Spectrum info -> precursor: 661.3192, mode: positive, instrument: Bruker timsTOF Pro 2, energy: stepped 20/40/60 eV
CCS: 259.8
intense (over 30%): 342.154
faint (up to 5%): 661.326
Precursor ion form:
[2M+Na]+
Anyone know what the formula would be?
C15H21N5O3
Which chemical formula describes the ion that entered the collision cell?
C30H42N10NaO6+
Note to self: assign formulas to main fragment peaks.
342.154 C15H21N5NaO3+
